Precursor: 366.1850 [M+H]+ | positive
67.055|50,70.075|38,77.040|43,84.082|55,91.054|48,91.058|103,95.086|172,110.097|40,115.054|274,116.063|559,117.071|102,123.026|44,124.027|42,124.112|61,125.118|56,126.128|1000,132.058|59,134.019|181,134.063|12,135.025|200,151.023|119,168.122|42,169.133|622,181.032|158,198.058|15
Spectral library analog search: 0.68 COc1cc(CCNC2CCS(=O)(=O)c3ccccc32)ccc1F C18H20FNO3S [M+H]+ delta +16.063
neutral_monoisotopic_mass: 365.1773
From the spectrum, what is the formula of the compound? C18H27N3O3S
Which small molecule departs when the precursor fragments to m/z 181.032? C9H19N3O
functional_groups: sulfone; tertiary amine; urea; benzene ring
Write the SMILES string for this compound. O=C(NCC1CCCCN(C)C1)NCC1CS(=O)(=O)c2ccccc21
Instrument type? Bruker timsTOF Pro 2
Which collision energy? 60 eV
CCS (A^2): 179.6
